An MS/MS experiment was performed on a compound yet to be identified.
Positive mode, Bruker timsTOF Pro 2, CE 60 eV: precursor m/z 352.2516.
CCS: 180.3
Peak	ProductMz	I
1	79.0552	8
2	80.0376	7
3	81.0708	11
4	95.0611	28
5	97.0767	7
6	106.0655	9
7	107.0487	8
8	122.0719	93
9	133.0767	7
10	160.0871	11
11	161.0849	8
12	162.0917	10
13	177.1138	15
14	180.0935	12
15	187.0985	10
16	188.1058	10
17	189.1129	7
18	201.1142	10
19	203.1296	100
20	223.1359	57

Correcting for [M+H]+, the parent compound comes out at 352.2516 - 1.0073 = 351.2443 Da.
Within 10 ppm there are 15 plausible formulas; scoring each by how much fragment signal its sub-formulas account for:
C20H34ClN3 +0.6 ppm, 80%
C18H30FN5O +2.5 ppm, 100%
C17H35ClFN3O -2.7 ppm, 75%
C18H33N5S -3.8 ppm, 79%
C21H29N5 +5.8 ppm, 98%
The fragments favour C18H30FN5O (+2.5 ppm; RDBE 6).
Fragment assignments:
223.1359 C11H16FN4+, loss of C7H15NO
203.1296 C11H15N4+, loss of C7H16FNO
180.0935 C9H11FN3+, loss of C9H20N2O
177.1138 C9H13N4+, loss of C9H18FNO
160.0871 C9H10N3+, loss of C9H21FN2O
106.0655 C7H8N+, loss of C11H23FN4O
81.0708 C6H9+, loss of C12H22FN5O
Here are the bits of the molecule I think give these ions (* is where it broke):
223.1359 *CC1CC(F)CN1c1ccnc(N(C)C)n1
203.1296 *CC1CC(*)CN1c1ccnc(N(C)C)n1
180.0935 *CC1CC(F)CN1c1ccnc(*)n1
81.0708 *C1CCC(*)CC1
The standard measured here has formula C18H30FN5O and structure COC1CCC(NCC2CC(F)CN2c2ccnc(N(C)C)n2)CC1.
